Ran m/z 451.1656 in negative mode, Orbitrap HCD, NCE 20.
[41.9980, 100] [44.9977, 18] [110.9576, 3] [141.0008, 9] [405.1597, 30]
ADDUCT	[M+HCOO]-
CANDIDATE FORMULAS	C19H26N4O4S (-0.2 ppm), C21H27ClF4O (-3.1 ppm), C20H27FN4S2 (+3.2 ppm), C14H21F3N8O3 (-3.6 ppm); 72 CHNOPSFCl formulas within 5 ppm
FORMULA	C19H26N4O4S
FRAGMENTS	405.1597 C19H25N4O4S-; 41.9980 CNO-
NEUTRAL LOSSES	CH2O2 (formic acid from the adduct) to 405.1597
DIAGNOSTIC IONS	41.9980 = cyanate
GROUPS	amide, sulfone, tertiary amine, benzene ring, piperidine
NAME	3-[2-(BENZENESULFONYL)ETHYL]-N-[2-(4-METHYLPIPERIDIN-1-YL)ETHYL]-1,2,4-OXADIAZOLE-5-CARBOXAMIDE
SMILES	CC1CCN(CCNC(=O)c2nc(CCS(=O)(=O)c3ccccc3)no2)CC1
